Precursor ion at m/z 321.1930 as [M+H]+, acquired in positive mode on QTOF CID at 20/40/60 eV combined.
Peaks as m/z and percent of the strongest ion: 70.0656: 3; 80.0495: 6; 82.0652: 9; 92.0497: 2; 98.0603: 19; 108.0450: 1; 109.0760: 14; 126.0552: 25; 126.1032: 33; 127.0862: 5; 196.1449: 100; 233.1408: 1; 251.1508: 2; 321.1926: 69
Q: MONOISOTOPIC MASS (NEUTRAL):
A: 320.1848
Q: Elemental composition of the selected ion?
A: C16H25N4O3+
Q: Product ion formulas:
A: 196.1449 C10H18N3O+; 126.1032 C6H12N3+; 126.0552 C6H8NO2+
Q: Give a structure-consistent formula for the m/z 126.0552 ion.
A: C6H8NO2+
Q: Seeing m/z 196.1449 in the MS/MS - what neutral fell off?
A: C6H7NO2
Q: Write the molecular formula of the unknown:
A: C16H24N4O3
Q: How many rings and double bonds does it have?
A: 7
Q: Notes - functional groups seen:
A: amide, lactam, piperidine
Q: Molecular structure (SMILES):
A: CC(C)c1nc(C2CCN(C(=O)C3CCNC(=O)C3)CC2)no1
